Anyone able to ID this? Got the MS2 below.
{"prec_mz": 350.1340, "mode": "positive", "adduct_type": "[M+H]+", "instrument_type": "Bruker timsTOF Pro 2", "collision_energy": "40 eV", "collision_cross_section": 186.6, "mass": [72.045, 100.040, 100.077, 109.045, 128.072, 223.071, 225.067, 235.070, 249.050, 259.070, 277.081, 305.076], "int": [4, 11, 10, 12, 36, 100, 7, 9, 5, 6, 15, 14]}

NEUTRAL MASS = 349.1260
PRECURSOR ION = C17H21FN3O2S+
NEUTRAL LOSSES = C2H7N (dimethylamine or ethylamine) to 305.076
FORMULA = C17H20FN3O2S
GROUPS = amide, benzene ring, thiazole, aryl fluoride
SMILES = CCNC(=O)CCC(=O)Nc1nc(C)c(Cc2ccc(F)cc2)s1
